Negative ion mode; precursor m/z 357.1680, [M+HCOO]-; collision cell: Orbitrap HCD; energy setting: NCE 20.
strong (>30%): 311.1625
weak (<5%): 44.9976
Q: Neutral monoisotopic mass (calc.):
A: 312.1699
Q: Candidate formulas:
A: C16H20N6O (-0.2 ppm), C13H21FN6O2 (-3.9 ppm), C13H26F2N2O2S (+4.8 ppm); 16 CHNOPSFCl formulas within 5 ppm
Q: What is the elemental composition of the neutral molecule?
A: C16H20N6O
Q: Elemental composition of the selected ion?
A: C17H21N6O3-
Q: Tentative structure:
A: Cc1cc(C)cc(Nc2nc(NCCO)c3cnn(C)c3n2)c1
